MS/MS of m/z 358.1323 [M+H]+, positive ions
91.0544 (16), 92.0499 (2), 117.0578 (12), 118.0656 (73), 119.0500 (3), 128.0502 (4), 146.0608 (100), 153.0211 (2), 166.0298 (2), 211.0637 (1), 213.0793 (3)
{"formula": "C19H20ClN3O2", "rdbe": "11", "smiles": "O=C(Nc1cccc(Cl)c1N1CCOCC1)C1CC1c1cccnc1", "instrument": "Bruker timsTOF Pro 2", "collision_energy": "40 eV", "ccs": "193.9"}
